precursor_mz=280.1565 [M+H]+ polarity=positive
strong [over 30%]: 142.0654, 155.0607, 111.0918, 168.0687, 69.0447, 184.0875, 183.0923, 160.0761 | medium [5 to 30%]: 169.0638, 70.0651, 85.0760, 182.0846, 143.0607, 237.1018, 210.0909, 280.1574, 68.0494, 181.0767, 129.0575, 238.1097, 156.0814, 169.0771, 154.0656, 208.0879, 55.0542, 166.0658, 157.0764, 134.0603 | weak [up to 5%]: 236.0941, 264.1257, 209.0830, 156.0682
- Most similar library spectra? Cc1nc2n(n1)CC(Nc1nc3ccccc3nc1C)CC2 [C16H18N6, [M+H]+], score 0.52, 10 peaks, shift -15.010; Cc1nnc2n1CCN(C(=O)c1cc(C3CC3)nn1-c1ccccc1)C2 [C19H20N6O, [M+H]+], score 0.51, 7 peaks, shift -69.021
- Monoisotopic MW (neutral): 279.1484
- Proposed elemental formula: C16H17N5
- Which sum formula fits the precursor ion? C16H18N5+
- Diagnostic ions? 70.0651 = pyrrolinium (proline/pyrrolidine immonium)
- Putative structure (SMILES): Cn1c(-c2cccc3cccnc23)nnc1N1CCCC1
- So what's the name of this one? 8-[4-methyl-5-(pyrrolidin-1-yl)-4H-1,2,4-triazol-3-yl]quinoline
- MS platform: Orbitrap ID-X
- CE: NCE 60
